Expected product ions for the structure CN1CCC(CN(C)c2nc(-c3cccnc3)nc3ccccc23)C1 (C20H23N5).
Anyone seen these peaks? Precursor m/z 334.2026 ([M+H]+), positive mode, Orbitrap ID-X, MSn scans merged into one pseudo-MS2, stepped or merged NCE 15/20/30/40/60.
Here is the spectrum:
55.054:150[C4H7+] 70.065:149[C4H8N+] 80.049:99[C5H6N+] 84.081:193[C5H10N+] 96.081:205[C6H10N+] 98.096:175[C6H12N+] 129.045:100[C8H5N2+] 177.102:67 181.076:375[C12H9N2+] 208.087:999[C13H10N3+] 289.155:91 334.202:581[C20H24N5+]
